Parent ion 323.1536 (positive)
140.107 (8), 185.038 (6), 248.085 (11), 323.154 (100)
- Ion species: [M+H]+
- Exact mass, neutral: 322.1463
- Possible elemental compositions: C15H22N4O2S (-0.1 ppm), C9H21F3N4O5 (-0.3 ppm), C10H22F4N4OS (+4.0 ppm); 16 CHNOPSFCl formulas within 5 ppm
- What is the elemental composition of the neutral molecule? C15H22N4O2S
- What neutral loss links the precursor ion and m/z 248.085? C3H9NO
- Which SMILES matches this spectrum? C12CN(C(=O)c3csc(NC4CC4)n3)CCC1OCCN2C
- MS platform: Orbitrap ID-X
- Collision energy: NCE 20
